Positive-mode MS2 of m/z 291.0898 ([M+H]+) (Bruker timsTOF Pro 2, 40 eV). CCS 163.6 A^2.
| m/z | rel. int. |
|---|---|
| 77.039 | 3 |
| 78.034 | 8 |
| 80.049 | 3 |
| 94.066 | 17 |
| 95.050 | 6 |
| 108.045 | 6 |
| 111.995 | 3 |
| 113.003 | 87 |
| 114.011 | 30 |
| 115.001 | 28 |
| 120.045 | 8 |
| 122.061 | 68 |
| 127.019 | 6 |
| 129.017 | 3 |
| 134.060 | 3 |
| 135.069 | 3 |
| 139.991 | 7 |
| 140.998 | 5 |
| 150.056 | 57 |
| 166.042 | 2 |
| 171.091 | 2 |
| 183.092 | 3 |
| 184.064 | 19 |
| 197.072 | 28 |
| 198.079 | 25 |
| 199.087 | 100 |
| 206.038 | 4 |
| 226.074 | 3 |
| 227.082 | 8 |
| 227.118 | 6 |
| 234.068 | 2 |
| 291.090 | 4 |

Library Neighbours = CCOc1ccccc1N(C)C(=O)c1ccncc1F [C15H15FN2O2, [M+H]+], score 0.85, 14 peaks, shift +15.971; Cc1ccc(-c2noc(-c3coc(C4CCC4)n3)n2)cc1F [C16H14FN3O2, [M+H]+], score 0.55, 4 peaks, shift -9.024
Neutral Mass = 290.0822
Formula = C15H15ClN2O2
Groups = amide, benzene ring, pyridine, aryl chloride
Smiles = c1cc(C(=O)N(C)c2ccccc2OCC)c(Cl)cn1
